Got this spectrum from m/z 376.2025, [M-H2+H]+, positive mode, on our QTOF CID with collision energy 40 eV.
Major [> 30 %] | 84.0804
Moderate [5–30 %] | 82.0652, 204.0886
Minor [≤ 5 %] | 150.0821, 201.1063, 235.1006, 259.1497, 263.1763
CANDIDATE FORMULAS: C10H26F3N9O3 (-0.5 ppm), C23H27N3O2 (+1.4 ppm), C15H31F4N3OS (-4.0 ppm), C12H27N9O5 (-7.0 ppm); 44 CHNOPSFCl formulas within 10 ppm
FORMULA: C23H27N3O2
SMILES: COc1ccc(C(CNC(=O)C2CCCN2C)c2c[nH]c3ccccc23)cc1
